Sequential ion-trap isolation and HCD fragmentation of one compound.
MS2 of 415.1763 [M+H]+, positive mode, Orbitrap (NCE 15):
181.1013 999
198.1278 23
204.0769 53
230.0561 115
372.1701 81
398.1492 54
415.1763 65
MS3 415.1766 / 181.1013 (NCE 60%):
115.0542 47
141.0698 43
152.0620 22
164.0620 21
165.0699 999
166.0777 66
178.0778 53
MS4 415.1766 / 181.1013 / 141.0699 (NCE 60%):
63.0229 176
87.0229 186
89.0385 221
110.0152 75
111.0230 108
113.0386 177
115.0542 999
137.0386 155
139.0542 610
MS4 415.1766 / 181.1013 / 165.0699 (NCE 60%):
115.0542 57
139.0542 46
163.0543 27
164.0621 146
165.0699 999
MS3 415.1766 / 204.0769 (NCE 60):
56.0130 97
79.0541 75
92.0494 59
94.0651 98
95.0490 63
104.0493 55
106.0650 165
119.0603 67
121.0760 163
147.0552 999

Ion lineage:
C24H23N4O3+, minus C10H10N4O3 gives C14H13+, minus C3H4 gives C11H9+
C24H23N4O3+, minus C10H10N4O3 gives C14H13+, minus CH4 gives C13H9+
C24H23N4O3+, minus C14H13NO gives C10H10N3O2+
Q: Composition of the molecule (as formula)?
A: C24H22N4O3
Q: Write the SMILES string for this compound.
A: Cc1ccc(-c2cccc(CNC(=O)Nc3cccc(N4C(=O)CNC4=O)c3)c2)cc1
